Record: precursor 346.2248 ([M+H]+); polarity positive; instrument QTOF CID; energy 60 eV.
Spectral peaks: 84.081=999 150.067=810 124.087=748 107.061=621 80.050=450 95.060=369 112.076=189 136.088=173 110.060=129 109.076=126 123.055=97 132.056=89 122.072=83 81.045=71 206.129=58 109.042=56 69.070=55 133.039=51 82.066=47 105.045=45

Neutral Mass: 345.2165
Precursor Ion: C18H28N5O2+
Fragments: 150.067 C7H8N3O+, 136.088 C7H10N3+, 124.087 C6H10N3+, 112.076 C6H10NO+, 107.061 C6H7N2+, 95.060 C5H7N2+, 84.081 C5H10N+, 80.050 C5H6N+
Diagnostic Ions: 84.081 = tetrahydropyridinium (piperidine type)
Formula: C18H27N5O2
Rdbe: 8
Groups: amide; urea; piperidine; pyrazole
Smiles: O=C(NC1CCCC1)N1CCCC(C(=O)N2CCc3[nH]ncc3C2)C1
